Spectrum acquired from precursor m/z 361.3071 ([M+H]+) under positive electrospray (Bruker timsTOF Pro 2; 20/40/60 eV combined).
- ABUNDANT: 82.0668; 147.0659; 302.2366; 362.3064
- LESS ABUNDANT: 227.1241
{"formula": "C20H36N6", "smiles": "CC(C)NC1CCN(c2cncc(N3CCC(NC(C)C)CC3)n2)CC1"}
